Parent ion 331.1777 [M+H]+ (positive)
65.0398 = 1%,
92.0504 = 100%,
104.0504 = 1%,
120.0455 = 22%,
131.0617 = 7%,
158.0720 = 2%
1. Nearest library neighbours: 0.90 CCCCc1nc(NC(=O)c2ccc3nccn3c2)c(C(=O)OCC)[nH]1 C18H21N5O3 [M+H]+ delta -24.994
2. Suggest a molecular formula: C17H22N4O3
3. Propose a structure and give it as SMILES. CCCCc1nc(NC(=O)c2cncc(C)c2)c(C(=O)OCC)[nH]1
4. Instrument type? Bruker timsTOF Pro 2
5. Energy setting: 60 eV
